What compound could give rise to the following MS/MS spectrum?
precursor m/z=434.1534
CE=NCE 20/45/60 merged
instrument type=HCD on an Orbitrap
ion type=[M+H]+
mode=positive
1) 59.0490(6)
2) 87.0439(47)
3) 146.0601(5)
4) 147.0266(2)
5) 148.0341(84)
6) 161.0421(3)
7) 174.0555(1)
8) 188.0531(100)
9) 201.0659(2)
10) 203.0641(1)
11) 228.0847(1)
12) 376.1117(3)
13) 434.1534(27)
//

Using [M+H]+, the arithmetic 434.1534 - 1.0073 gives 433.1461 Da for M.
Formula: C24H23N3O3S, +0.3 ppm, RDBE 15 (one of 97 candidates at 5 ppm).
Can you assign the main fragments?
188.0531 C11H10NS+, loss of C13H14N2O3
87.0439 C4H7O2+, loss of C20H17N3OS
59.0490 C3H7O+, loss of C21H17N3O2S
Annotation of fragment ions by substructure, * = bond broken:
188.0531 *Cc1nc(-c2ccc(C)cc2)cs1
87.0439 *C1OCCCO1
Pretty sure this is PHT-7.3, C24H23N3O3S, SMILES Cc1ccc(-c2csc(Cn3nc(CC4OCCCO4)c4ccccc4c3=O)n2)cc1.
